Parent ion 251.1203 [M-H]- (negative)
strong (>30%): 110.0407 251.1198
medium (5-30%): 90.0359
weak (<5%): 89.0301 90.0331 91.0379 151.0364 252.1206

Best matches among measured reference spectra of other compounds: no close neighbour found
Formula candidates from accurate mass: C13H17FN2O2 (+0.7 ppm), C8H18ClFN6 (+4.1 ppm), C16H16N2O (+5.2 ppm), C8H20N4O3S (+7.8 ppm), C13H20N2OS (-8.2 ppm); 12 CHNOPSFCl formulas within 10 ppm
Molecular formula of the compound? C13H17FN2O2
Structural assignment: C1COC(CNCC(=O)Nc2ccc(F)cc2)C1
Which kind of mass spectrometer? Bruker timsTOF Pro 2
CE: 20/40/60 eV combined
Collision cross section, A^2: 160.8
